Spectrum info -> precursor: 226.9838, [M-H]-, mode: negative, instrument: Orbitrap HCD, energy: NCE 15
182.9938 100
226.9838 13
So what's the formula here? C6H4ClF3N2O2. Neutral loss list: CO2 (carbon dioxide) to 182.9938. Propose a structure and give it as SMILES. Cn1nc(C(=O)O)c(Cl)c1C(F)(F)F. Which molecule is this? 4-chloro-1-methyl-5-(trifluoromethyl)-1H-pyrazole-3-carboxylic acid.
